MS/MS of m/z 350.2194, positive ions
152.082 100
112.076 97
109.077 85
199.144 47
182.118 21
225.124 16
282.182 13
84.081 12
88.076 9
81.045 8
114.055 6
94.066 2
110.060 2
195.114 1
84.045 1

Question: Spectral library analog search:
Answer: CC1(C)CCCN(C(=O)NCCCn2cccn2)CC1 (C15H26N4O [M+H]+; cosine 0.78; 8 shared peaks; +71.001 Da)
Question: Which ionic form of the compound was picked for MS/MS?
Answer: [M+H]+
Question: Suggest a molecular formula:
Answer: C17H27N5O3
Question: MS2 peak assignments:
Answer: 282.182 C14H24N3O3+, 225.124 C11H17N2O3+, 199.144 C10H19N2O2+, 182.118 C10H16NO2+, 152.082 C7H10N3O+, 112.076 C6H10NO+, 109.077 C6H9N2+, 84.081 C5H10N+
Question: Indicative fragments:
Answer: 84.081 = tetrahydropyridinium (piperidine type)
Question: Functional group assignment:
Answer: amide; urea; piperidine; morpholine; pyrazole
Question: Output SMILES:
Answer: O=C(NCCCn1cccn1)N1CCC(C(=O)N2CCOCC2)CC1
Question: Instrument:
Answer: Bruker timsTOF Pro 2
Question: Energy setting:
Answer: 40 eV
Question: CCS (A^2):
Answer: 183.8
